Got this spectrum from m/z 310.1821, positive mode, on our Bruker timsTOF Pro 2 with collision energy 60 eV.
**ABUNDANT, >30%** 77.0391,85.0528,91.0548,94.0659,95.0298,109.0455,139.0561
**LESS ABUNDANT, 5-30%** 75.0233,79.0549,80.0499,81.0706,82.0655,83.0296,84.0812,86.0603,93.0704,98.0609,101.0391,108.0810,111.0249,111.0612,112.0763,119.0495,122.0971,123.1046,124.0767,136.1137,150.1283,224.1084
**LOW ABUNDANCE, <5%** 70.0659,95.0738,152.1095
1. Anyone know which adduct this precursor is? [M+H]+
2. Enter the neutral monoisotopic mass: 309.1740
3. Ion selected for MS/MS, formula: C17H25FNO3+
4. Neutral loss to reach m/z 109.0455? C10H19NO3
5. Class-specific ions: 109.0455 = fluorobenzyl; 77.0391 = phenyl
6. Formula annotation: C17H24FNO3
7. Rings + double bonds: 6
8. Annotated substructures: alcohol; tertiary amine; benzene ring; morpholine; aryl fluoride
9. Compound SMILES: OC1CCCC1C1COCCN1CCOc1ccccc1F
